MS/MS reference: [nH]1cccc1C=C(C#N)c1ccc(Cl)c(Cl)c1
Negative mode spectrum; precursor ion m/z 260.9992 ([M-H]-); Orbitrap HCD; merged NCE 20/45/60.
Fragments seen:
260.9980   100 | 189.0453   11 | 233.9875   10 |
225.0217   3
